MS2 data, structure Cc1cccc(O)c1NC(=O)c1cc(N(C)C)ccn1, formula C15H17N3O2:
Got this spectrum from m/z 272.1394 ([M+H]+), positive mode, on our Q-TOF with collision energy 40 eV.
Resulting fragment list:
TALL (>30%) | 121.077 [C7H9N2+] 254.130 [C15H16N3O+] 238.099 [C14H12N3O+]
MEDIUM (5-30%) | 106.053 [C6H6N2+] 94.066 [C6H8N+] 210.080 [C13H10N2O+] 93.058 [C6H7N+]
SHORT (<5%) | 79.043 [C5H5N+]
